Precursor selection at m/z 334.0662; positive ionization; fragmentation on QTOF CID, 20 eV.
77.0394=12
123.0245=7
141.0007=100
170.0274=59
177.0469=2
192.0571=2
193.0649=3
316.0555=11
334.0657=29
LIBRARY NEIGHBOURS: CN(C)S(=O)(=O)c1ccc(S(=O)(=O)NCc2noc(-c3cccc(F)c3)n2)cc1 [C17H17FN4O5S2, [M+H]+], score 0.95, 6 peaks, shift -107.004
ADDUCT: [M+H]+
CANDIDATE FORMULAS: C15H12FN3O3S (+1.8 ppm), C10H16ClN7S2 (-2.4 ppm), C10H21ClNO5PS (+6.8 ppm), C9H12ClF4N5O2 (-7.9 ppm); 88 CHNOPSFCl formulas within 10 ppm
FORMULA: C15H12FN3O3S
FRAGMENTS: 316.0555 C15H11FN3O2S+; 170.0274 C7H8NO2S+; 141.0007 C6H5O2S+
SMILES: O=S(=O)(NCc1noc(-c2cccc(F)c2)n1)c1ccccc1
